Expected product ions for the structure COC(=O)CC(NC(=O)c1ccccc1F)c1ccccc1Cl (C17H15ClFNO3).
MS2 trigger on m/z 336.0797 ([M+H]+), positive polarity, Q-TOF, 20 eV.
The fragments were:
(123.0246,22) C7H4FO+
(140.0512,100) C7H7FNO+
(155.0264,80)
(165.0108,11)
(262.0435,71) C14H10ClFNO+
(304.0544,12) C16H12ClFNO2+
